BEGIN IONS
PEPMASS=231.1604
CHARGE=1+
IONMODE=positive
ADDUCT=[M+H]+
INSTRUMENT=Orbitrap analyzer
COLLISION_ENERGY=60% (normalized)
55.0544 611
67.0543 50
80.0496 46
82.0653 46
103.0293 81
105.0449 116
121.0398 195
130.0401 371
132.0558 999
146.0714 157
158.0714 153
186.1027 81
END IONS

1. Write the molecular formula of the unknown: C13H18N4
2. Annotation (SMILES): N#Cc1ccc(N2CCC(CCN)CC2)cn1
